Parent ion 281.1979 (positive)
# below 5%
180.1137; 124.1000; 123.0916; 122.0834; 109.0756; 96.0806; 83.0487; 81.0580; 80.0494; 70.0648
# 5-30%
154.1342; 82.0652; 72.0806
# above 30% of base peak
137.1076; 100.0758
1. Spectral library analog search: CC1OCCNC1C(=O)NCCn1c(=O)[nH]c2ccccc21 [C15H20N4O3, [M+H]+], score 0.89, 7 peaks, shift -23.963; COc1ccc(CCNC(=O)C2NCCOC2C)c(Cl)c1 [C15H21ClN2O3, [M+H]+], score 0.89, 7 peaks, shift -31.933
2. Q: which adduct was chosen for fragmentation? [M+H]+
3. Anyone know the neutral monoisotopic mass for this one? 280.1899
4. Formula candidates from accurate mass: C14H24N4O2 (+2.5 ppm), C9H25ClN8 (+5.5 ppm), C13H28O6 (+7.3 ppm), C11H28N4O2S (-9.5 ppm); 7 CHNOPSFCl formulas within 10 ppm
5. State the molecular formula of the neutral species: C14H24N4O2
6. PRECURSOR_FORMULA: C14H25N4O2+
7. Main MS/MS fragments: 154.1342 C8H16N3+, 137.1076 C8H13N2+, 100.0758 C5H10NO+, 82.0652 C5H8N+, 80.0494 C5H6N+, 72.0806 C4H10N+
8. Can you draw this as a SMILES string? Cc1nn(C)c(C)c1CCNC(=O)C1NCCOC1C
9. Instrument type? Bruker timsTOF Pro 2
10. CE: 40 eV
11. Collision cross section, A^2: 159.0
